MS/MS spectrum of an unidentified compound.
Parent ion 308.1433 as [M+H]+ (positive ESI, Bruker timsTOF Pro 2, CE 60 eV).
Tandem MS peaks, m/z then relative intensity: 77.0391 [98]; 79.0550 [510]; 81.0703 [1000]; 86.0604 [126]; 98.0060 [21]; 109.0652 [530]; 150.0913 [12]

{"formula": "C15H21N3O2S", "smiles": "O=C(NCc1nccs1)C1CCCCC1N1CCCC1=O"}
